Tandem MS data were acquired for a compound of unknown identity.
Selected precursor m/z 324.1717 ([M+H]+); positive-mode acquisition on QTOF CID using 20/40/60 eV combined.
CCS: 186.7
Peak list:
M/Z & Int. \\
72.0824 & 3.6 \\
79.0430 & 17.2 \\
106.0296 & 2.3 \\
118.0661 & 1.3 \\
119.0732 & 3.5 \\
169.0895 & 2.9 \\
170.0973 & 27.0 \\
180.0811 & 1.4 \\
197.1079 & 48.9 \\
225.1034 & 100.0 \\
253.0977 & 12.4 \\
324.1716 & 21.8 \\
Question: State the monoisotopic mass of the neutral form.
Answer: 323.1634
Question: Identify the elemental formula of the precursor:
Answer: C19H22N3O2+
Question: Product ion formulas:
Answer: 253.0977 C15H13N2O2+, 225.1034 C14H13N2O+, 197.1079 C13H13N2+, 170.0973 C12H12N+, 79.0430 C5H5N+
Question: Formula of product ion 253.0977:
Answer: C15H13N2O2+
Question: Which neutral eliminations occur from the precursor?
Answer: C4H9N (pyrrolidine) to 253.0977
Question: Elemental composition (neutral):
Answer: C19H21N3O2
Question: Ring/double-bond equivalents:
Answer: 11
Question: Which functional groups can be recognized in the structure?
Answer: amide, benzene ring, pyridine, pyrrolidine
Question: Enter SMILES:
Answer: O=C(NC(Cc1ccccc1)C(=O)N1CCCC1)c1ccncc1
